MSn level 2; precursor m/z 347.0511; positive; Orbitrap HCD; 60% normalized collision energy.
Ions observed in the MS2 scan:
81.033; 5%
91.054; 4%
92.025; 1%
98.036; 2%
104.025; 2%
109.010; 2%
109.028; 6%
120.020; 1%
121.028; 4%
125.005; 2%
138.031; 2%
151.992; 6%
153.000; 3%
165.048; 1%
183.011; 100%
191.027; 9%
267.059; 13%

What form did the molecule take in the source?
[M+H]+
Identify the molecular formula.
C16H14N2O3S2
Give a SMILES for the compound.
s1c(C)nc2cc(NC(=O)c3ccccc3S(C)(=O)=O)ccc12
